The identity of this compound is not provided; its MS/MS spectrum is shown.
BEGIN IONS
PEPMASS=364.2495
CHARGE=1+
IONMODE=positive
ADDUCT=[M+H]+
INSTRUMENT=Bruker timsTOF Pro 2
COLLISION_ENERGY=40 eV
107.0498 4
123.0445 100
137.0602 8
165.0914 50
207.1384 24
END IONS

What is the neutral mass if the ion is [M+H]+? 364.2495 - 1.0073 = 363.2422 Da.
18 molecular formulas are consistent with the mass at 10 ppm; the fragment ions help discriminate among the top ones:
C19H30FN5O -3.3 ppm, 15%
C21H33NO4 +3.5 ppm, 100%
C18H35ClFN3O -8.4 ppm, 98%
Taking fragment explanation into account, C21H33NO4 ranks highest (+3.5 ppm; RDBE 6).
Formulas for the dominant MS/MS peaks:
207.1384 C13H19O2+, loss of C8H15NO2
165.0914 C10H13O2+, loss of C11H21NO2
137.0602 C8H9O2+, loss of C13H25NO2
123.0445 C7H7O2+, loss of C14H27NO2
107.0498 C7H7O+, loss of C14H27NO3; hydroxybenzyl
Substructure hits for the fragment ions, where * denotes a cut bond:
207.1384 *Cc1ccc(OCCC)cc1OCCC
Everything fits CCCOc1ccc(CN2CCOC3(CCOCC3)C2)c(OCCC)c1, a C21H33NO4 molecule.
